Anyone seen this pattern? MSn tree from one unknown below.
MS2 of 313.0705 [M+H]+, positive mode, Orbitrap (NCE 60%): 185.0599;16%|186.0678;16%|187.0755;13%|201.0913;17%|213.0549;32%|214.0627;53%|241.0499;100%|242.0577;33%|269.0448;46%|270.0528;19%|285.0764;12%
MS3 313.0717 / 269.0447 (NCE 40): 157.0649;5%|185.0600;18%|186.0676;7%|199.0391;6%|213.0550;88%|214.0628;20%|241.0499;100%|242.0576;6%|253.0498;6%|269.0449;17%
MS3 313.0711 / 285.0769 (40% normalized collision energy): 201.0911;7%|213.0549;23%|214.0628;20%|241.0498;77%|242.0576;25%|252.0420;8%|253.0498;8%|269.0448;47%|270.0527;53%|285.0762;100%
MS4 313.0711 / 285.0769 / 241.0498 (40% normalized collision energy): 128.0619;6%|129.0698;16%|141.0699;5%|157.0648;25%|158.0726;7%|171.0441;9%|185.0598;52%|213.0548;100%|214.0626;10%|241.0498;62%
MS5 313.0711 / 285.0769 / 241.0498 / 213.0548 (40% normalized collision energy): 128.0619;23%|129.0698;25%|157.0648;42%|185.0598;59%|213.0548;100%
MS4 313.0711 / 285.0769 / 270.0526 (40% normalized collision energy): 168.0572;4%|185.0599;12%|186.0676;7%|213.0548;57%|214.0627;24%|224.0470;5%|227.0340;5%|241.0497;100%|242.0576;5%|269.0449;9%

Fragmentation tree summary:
C17H13O6+, minus C2H4O gives C15H9O5+
C17H13O6+, minus CO gives C16H13O5+, minus C2H4O gives C14H9O4+, minus CO gives C13H9O3+
C17H13O6+, minus CO gives C16H13O5+, minus CH3 gives C15H10O5+
Formula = C17H12O6
Smiles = COc1cc2c(c3oc(=O)c4c(c13)CCC4=O)C1C=COC1O2
Name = AFLATOXIN B1
Reported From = Homo sapiens
